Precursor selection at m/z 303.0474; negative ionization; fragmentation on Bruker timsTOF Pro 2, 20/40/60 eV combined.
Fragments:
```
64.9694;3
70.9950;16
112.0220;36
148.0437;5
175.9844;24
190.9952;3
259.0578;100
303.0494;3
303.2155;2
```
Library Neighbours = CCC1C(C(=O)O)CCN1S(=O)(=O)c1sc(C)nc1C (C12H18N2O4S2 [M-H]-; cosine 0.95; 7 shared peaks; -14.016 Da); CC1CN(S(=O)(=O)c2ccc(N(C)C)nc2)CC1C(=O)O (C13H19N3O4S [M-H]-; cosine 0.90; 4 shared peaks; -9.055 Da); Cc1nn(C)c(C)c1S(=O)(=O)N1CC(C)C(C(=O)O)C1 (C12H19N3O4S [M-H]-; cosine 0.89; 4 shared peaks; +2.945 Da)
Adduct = [M-H]-
Neutral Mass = 304.0551
Formula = C11H16N2O4S2
Name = rac-(3R,4R)-1-[(2,4-dimethyl-1,3-thiazol-5-yl)sulfonyl]-4-methylpyrrolidine-3-carboxylic acid
Smiles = Cc1nc(C)c(S(=O)(=O)N2CC(C)C(C(=O)O)C2)s1
